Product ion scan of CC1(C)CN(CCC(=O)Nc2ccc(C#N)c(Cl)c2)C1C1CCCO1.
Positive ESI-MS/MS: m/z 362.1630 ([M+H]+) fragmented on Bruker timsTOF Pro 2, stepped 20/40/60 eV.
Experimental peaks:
[93.070, 3.4]
[97.065, 7.0]
[138.128, 2.2]
[139.113, 13.5]
[151.006, 2.3]
[168.139, 40.4]
[236.059, 10.0]
[362.164, 100.0]
CCS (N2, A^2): 194.1
